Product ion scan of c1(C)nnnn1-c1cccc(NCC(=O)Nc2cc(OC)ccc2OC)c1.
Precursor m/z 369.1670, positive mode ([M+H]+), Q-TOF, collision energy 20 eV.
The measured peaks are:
[154.0868, 13]
[160.0879, 100]
[188.0931, 4]
[326.1506, 9]
[369.1675, 3]
